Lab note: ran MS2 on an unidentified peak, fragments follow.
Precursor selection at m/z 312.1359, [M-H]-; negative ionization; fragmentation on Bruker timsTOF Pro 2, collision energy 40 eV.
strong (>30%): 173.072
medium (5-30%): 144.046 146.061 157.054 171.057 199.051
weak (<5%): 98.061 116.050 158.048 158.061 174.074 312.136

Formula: C17H19N3O3
Smiles: C1CCC(=O)N(CC(=O)NCc2cc(=O)[nH]c3ccccc23)C1
Name: N-[(2-oxo-1,2-dihydroquinolin-4-yl)methyl]-2-(2-oxopiperidin-1-yl)acetamide
